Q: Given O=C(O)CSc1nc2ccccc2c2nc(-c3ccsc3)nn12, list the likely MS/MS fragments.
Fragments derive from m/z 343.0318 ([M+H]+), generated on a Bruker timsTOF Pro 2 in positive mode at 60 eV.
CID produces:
strong (>30%):
283.0121 [C13H7N4S2+]; 269.0504; 125.0174; 117.0452; 110.0063; 98.0064
medium (5-30%):
145.0406; 144.0563
Collision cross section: 178.3
